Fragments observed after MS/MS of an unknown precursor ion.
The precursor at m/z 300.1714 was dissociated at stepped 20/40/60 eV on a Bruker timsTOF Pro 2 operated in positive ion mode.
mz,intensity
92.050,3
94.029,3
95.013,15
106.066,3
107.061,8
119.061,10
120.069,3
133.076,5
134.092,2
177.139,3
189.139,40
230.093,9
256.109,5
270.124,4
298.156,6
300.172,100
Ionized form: [M+H]+. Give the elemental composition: C17H21N3O2. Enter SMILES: CC1CCN(c2ccc(CNC(=O)c3ccoc3)cn2)CC1.
